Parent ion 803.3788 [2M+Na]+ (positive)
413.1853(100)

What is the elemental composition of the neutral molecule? C21H27FN2O4. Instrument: Bruker timsTOF Pro 2. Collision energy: 20 eV. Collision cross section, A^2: 281.7.
